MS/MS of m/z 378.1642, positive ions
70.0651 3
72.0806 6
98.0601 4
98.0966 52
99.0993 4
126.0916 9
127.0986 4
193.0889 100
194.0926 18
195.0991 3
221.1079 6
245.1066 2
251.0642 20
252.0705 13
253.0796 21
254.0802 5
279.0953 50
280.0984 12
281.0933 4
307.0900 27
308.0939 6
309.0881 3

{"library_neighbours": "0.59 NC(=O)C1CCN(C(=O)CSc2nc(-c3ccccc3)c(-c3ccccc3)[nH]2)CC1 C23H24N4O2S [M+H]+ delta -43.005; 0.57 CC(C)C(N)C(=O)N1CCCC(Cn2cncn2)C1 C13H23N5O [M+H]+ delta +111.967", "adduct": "[M+H]+", "candidate_formulas": "C16H22F3N3O4 (+1.8 ppm), C22H23N3OS (+2.0 ppm), C22H20FN3O2 (+7.9 ppm); 91 CHNOPSFCl formulas within 10 ppm", "formula": "C22H23N3OS", "groups": "amide, thioether, benzene ring, pyrrolidine, imidazole", "smiles": "C1CCN(C(=O)C(C)Sc2nc(-c3ccccc3)c(-c3ccccc3)[nH]2)C1", "instrument": "Bruker timsTOF Pro 2", "collision_energy": "40 eV", "ccs": "197.2"}
